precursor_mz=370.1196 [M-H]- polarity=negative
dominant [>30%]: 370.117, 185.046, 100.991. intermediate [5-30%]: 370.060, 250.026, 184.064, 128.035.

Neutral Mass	371.1261
Candidate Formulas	C14H19ClFN7O2 (-1.1 ppm), C16H31Cl2NS2 (-1.7 ppm), C17H18ClN7O (+2.0 ppm); 49 CHNOPSFCl formulas within 5 ppm
Formula	C17H18ClN7O
Groups	amide, secondary amine, pyridine, piperidine, pyrazole, aryl chloride
Smiles	O=C(Nc1cn[nH]c1-c1ccccn1)c1nn(C2CCNCC2)cc1Cl
Instrument	Orbitrap ID-X
Collision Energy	30% (normalized)
